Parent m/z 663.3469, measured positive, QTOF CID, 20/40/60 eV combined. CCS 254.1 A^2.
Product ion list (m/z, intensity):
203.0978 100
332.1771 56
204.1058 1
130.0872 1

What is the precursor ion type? [2M+H]+. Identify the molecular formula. C18H22FN3O2. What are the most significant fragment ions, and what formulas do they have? 332.1771 C18H23FN3O2+; 203.0978 C12H12FN2+. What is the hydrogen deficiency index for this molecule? 9. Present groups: amide, benzene ring, pyrazole, aryl fluoride. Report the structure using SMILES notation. Cc1cnn(-c2ccc(C(C)NC(=O)C3CCOCC3)cc2F)c1.
